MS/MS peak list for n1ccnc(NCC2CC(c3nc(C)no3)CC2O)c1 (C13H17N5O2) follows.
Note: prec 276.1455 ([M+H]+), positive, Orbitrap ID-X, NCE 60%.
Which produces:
   peak_mz       Int.
---------------------
   79.0538       1.00
  108.0552       0.71
   97.0392       0.41
  107.0487       0.26
   96.0552       0.25
   95.0487       0.24
   81.0443       0.15
   67.0539       0.09
   77.0382       0.08
   52.0179       0.06
   83.0236       0.05
  105.0443       0.04
